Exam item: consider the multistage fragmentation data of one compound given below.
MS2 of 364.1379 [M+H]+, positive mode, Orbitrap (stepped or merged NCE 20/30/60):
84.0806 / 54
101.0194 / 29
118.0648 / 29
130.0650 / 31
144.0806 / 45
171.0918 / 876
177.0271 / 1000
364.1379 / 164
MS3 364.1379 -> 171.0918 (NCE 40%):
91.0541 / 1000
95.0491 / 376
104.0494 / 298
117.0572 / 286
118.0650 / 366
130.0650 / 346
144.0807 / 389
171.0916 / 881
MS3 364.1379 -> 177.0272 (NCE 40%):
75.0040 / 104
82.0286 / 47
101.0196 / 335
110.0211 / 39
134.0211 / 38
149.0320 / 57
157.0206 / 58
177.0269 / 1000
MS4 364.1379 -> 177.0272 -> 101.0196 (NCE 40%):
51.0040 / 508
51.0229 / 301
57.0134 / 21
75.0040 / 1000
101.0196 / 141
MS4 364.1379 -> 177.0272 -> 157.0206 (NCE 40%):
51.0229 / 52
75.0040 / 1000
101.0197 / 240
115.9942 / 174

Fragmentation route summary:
C17H17F3N5O+ -(C6H6F3N3O)-> C11H11N2+
C17H17F3N5O+ -(C11H13N3)-> C6H4F3N2O+ -(FH)-> C6H3F2N2O+
1. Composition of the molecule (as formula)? C17H16F3N5O
2. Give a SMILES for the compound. c1cccc(-n2ccc(CCNC(=O)c3cn(C)nc3C(F)(F)F)n2)c1
